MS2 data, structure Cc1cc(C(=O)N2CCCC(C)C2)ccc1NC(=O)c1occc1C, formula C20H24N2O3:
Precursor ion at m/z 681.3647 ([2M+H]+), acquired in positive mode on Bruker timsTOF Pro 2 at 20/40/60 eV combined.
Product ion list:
Mz=126.092 I=3 assignment=C7H12NO+
Mz=242.081 I=15 assignment=C14H12NO3+
Mz=341.186 I=100 assignment=C20H25N2O3+
Collision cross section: 264.9
